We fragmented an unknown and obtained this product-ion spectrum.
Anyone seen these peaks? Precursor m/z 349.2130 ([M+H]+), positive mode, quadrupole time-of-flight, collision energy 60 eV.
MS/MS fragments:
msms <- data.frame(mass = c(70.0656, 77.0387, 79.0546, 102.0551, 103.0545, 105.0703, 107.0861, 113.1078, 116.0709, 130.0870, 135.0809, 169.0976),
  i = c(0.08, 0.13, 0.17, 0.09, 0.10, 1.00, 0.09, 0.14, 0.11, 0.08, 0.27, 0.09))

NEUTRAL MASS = 348.2049
PRECURSOR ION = C19H29N2O4+
FRAGMENTS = 135.0809 C9H11O+; 113.1078 C6H13N2+; 105.0703 C8H9+; 79.0546 C6H7+; 77.0387 C6H5+
DIAGNOSTIC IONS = 77.0387 = phenyl
FORMULA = C19H28N2O4
RDBE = 7
GROUPS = ester; amide; methoxy; tertiary amine; benzene ring
SMILES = COC(=O)CN1CCCN(C(=O)CCOc2cccc(C)c2C)CC1
